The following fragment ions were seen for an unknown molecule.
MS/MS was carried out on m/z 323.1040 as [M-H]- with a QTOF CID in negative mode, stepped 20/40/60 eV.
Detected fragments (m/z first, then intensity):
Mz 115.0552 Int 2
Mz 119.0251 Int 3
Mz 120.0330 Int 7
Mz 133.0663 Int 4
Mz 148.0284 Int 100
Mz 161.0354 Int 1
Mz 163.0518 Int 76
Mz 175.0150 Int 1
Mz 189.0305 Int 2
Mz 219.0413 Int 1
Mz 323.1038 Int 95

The [M-H]- assignment implies a neutral mass of 323.1040 + 1.0073 = 324.1113 Da.
63 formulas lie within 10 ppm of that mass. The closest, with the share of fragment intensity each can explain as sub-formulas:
C18H16N2O4 +0.8 ppm, 100%
C15H17FN2O5 -2.7 ppm, 100%
C13H17ClN6O2 +3.5 ppm, 100%
Parsimony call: C18H16N2O4 (+0.8 ppm, RDBE 12) beats C15H17FN2O5, which covers the fragments equally but needs more heteroatom kinds.
The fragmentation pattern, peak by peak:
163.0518 C8H7N2O2-, loss of C10H8O2
148.0284 C7H4N2O2-, loss of C11H11O2
133.0663 C9H9O-, loss of C9H6N2O3
120.0330 C6H4N2O-, loss of C12H11O3
Structural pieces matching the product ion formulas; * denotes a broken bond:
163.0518 *Nc1ccc2c(c1)oc(=O)n2C
148.0284 *Nc1ccc2c(c1)oc(=O)n2*
133.0663 *C1OCCc2ccccc21
It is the C18H16N2O4 compound drawn as Cn1c(=O)oc2cc(NC(=O)C3OCCc4ccccc43)ccc21.
